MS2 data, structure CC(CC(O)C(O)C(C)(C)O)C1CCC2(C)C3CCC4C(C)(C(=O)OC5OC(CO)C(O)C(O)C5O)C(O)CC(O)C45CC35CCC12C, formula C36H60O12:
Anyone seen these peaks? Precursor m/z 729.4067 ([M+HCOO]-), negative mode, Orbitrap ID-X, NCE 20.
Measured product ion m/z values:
59.0137=211 89.0243=427 101.0244=400 113.0245=195 119.0349=390 161.0456=268 179.0560=851 521.3470=999
